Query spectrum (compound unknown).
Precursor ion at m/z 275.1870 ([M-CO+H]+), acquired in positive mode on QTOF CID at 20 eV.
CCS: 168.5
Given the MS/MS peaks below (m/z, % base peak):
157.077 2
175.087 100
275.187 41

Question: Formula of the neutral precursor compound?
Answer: C16H22N4O2
Question: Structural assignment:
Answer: CN(C)Cc1cc(OC2CCN(Cc3cocn3)C2)ccn1
